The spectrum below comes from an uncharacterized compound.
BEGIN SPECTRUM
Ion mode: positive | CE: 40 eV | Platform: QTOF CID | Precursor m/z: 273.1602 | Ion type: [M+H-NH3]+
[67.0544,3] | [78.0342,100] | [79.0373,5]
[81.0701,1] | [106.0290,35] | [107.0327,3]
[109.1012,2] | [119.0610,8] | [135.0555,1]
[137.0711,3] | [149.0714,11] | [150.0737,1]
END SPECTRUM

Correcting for [M+H-NH3]+, the parent compound comes out at 273.1602 + 16.0193 = 289.1795 Da.
Filtering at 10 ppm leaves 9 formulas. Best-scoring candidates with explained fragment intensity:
C16H23N3O2 +1.5 ppm, 94%
C11H24ClN7 +4.5 ppm, 90%
C9H20FN9O +6.9 ppm, 94%
Tied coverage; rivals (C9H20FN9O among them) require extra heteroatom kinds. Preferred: C16H23N3O2, +1.5 ppm, RDBE 7.
Subformula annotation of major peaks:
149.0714 C8H9N2O+, loss of C8H12O
137.0711 C7H9N2O+, loss of C9H12O
119.0610 C7H7N2+, loss of C9H14O2
106.0290 C6H4NO+, loss of C10H17NO
78.0342 C5H4N+, loss of C11H17NO2
Fragment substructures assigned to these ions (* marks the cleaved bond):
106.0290 *C(=O)c1ccccn1
78.0342 *c1ccccn1
Result: 2-[N-(2-cyclohexylethyl)-1-(pyridin-2-yl)formamido]acetamide | C16H23N3O2 | NC(=O)CN(CCC1CCCCC1)C(=O)c1ccccn1
